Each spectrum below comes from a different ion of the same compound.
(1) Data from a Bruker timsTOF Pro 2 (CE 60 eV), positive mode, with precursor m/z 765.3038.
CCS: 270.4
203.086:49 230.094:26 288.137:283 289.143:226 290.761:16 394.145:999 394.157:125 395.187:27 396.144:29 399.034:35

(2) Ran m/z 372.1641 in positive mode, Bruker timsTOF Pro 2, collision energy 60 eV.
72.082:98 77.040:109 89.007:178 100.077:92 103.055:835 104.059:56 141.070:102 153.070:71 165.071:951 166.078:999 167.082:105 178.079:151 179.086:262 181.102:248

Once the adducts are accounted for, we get 371.1573 from 765.3038 as [2M+Na]+; 371.1568 from 372.1641 as [M+H]+.
formula: C21H25NO3S
fragments: from the [M+H]+ precursor, 181.102 C14H13+; 179.086 C14H11+; 166.078 C13H10+; 165.071 C13H9+; 103.055 C8H7+
smiles: CC(C)(C(=O)NCC(c1ccccc1)c1ccccc1)S(=O)(=O)C1CC1
name: 2-(cyclopropanesulfonyl)-N-(2,2-diphenylethyl)-2-methylpropanamide
